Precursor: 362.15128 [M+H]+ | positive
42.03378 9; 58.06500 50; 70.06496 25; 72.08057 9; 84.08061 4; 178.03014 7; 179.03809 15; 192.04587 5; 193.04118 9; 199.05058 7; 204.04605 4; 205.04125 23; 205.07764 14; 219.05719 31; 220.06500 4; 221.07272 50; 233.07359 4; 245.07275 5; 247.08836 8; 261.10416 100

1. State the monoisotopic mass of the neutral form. 361.1438
2. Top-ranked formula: C18H20FN3O4
3. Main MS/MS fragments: 261.10416 C14H14FN2O2+, 221.07272 C11H10FN2O2+, 219.05719 C11H8FN2O2+, 70.06496 C4H8N+, 58.06500 C3H8N+
4. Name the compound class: Quinoline carboxylic acids
5. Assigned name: Levofloxacin
6. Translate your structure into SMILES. CC1COc2c(N3CCN(C)CC3)c(F)cc3c(=O)c(C(=O)O)cn1c23
7. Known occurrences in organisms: Streptomyces hygroscopicus
8. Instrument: Orbitrap ID-X
9. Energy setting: 60% (normalized)
